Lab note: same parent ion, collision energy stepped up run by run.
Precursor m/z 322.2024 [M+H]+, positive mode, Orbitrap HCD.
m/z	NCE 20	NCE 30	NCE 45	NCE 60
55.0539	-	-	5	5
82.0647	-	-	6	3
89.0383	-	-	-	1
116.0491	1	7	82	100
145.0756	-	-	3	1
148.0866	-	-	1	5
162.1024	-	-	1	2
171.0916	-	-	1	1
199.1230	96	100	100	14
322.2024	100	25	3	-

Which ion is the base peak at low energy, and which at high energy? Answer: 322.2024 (C19H24N5+) and 116.0491 (C8H6N+), respectively.
{"fragments": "199.1230 C13H15N2+, 116.0491 C8H6N+", "formula": "C19H23N5", "smiles": "Cc1cnc(N(C)C2CCCN(Cc3cccc(C#N)c3)C2)nc1"}
